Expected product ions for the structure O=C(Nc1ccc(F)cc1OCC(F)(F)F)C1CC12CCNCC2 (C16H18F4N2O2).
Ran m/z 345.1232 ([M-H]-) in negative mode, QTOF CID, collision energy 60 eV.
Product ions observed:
over 30%:
128.014 [C8H2NO-]	148.020 [C8H3FNO-]	120.025 [C7H3FN-]	100.019
5 to 30%:
152.016 [C7H3FNO2-]	125.028 [C6H4FNO-]
up to 5%:
73.009
Collision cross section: 175.5
